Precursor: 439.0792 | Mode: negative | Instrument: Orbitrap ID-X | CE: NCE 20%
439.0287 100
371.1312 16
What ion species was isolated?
[M+Cl]-
Formula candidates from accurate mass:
C21H21FO5S (+1.1 ppm), C16H21F5O4S (+4.3 ppm), C14H24ClF2N2O5P (+4.6 ppm); 100 CHNOPSFCl formulas within 5 ppm
What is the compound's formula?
C21H21FO5S
Chemotaxonomic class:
Carbohydrates and carbohydrate conjugates
Give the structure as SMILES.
OCC1OC(c2ccc(F)c(Cc3cc4ccccc4s3)c2)C(O)C(O)C1O
Proposed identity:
Ipragliflozin
